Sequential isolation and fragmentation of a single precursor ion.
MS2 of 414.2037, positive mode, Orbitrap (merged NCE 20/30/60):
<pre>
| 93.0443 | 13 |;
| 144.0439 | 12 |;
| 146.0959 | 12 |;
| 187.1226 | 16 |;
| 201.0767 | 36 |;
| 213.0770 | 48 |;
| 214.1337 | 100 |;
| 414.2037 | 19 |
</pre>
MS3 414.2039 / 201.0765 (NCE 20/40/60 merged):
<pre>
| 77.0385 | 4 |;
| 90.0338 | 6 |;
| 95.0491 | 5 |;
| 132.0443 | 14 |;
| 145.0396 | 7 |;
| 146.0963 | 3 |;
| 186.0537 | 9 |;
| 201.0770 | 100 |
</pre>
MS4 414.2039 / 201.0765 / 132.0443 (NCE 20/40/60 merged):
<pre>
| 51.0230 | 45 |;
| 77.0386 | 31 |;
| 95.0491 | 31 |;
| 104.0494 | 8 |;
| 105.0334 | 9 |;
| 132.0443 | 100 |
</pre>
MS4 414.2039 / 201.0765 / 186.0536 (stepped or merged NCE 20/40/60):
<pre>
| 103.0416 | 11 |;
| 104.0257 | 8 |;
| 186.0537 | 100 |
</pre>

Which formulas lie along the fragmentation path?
C23H24N7O+, minus C13H15N3 gives C10H9N4O+, minus CH3 gives C9H6N4O+
The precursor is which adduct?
[M+H]+
Proposed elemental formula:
C23H23N7O
Putative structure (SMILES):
c1cccc2c1c(=O)n(C)c1nnc(CNc3cnn(-c4cc(C)ccc4C)c3C)n21
